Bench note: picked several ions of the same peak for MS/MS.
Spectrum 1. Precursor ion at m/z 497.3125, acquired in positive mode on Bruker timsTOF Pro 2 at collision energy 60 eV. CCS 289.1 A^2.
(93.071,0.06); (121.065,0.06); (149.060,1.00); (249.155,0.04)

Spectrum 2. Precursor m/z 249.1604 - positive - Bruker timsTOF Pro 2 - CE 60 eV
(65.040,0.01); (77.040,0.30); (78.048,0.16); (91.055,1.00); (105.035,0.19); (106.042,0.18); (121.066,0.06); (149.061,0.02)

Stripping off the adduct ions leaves 248.1526 from 497.3125 as [2M+H]+; 248.1531 from 249.1604 as [M+H]+.
{"formula": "C14H20N2O2", "fragments": "from the [2M+H]+ precursor, 149.060 C9H9O2+; 121.065 C8H9O+; 93.071 C7H9+", "smiles": "COc1cc(C(=O)N2CCC(N)CC2)ccc1C"}
